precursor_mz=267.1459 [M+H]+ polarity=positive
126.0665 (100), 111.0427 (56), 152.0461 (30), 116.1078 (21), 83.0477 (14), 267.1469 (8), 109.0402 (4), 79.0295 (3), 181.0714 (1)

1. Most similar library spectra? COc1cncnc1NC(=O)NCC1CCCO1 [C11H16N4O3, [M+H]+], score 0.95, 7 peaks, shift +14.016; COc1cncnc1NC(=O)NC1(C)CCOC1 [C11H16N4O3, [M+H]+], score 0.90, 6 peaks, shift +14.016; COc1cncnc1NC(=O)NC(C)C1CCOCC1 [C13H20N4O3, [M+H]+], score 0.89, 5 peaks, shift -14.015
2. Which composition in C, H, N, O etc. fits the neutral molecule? C12H18N4O3
3. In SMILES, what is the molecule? COc1cncnc1NC(=O)NCC1(C)CCOC1
4. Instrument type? Bruker timsTOF Pro 2
5. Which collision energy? 20/40/60 eV combined
6. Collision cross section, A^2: 212.4
